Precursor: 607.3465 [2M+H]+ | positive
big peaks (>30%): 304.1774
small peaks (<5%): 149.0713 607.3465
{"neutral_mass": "303.1695", "formula": "C15H21N5O2", "fragments": "304.1774 C15H22N5O2+", "groups": "amide, urea, piperidine, pyrazole", "smiles": "c1c(C(=O)N2CCC3C(C2)NC(=O)N3C)cnn1C1CCC1", "instrument": "Bruker timsTOF Pro 2", "collision_energy": "20 eV", "ccs": "246.7"}
